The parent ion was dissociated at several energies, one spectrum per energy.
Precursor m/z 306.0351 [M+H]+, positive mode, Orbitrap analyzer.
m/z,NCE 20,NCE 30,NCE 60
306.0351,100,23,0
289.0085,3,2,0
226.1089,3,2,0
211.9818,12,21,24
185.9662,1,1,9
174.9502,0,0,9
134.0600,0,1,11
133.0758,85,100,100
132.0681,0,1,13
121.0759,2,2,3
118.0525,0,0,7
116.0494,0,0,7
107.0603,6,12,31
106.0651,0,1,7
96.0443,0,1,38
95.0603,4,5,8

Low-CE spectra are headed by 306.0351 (C12H13BrN5+); high-CE spectra are headed by 133.0758 (C8H9N2+).
Fragment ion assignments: 211.9818 C7H7BrN3+, 133.0758 C8H9N2+, 132.0681 C8H8N2+, 107.0603 C6H7N2+
Molecular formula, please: C12H12BrN5
Tentative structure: Brc1cnc(NC2CN(c3ccccn3)C2)nc1
